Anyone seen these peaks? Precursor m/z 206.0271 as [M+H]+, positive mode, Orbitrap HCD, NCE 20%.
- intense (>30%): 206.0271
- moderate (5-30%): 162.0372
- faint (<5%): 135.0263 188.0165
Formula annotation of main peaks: 188.0165 C10H6NOS+; 162.0372 C9H8NS+. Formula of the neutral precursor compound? C10H7NO2S. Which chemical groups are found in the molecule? carboxylic acid, benzene ring, thiazole. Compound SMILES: O=C(O)c1cccc(-c2cscn2)c1. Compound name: 3-(1,3-thiazol-4-yl)benzoic acid.
